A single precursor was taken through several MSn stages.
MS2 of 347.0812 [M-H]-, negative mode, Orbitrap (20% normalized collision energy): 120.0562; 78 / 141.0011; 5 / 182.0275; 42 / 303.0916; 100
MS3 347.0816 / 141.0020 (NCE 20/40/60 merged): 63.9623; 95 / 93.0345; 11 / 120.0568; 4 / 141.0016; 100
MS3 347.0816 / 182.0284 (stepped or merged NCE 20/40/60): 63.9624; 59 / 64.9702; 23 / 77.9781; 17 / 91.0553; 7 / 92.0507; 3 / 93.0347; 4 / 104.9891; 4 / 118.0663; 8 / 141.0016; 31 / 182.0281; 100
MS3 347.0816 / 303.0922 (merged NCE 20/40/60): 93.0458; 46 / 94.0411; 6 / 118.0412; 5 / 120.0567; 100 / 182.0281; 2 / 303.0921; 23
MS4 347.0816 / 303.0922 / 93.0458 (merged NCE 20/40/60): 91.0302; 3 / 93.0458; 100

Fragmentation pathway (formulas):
C15H15N4O4S-, minus C9H10N4O2 gives C6H5O2S-
C15H15N4O4S-, minus C7H7N3O2 gives C8H8NO2S-
C15H15N4O4S-, minus CO2 gives C14H15N4O2S-, minus C9H10N2O2S gives C5H5N2-
formula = C15H16N4O4S
smiles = O=C(O)c1ccccc1S(=O)(=O)N1CCN(c2cnccn2)CC1
